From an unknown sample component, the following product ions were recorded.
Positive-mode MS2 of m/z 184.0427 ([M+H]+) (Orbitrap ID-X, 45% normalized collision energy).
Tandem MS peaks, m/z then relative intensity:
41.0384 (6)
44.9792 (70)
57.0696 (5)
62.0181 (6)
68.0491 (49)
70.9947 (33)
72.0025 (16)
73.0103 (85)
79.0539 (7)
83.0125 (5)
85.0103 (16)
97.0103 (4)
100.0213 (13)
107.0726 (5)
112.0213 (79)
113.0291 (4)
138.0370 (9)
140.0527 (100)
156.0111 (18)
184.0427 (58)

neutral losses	C2H4 (ethylene) to 156.0111, CO2 (carbon dioxide) to 140.0527
formula	C8H9NO2S
smiles	Cc1nc(C2CC2)sc1C(=O)O
